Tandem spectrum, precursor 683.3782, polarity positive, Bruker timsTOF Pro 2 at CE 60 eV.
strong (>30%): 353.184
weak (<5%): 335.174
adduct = [2M+Na]+
formula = C19H26N2O3
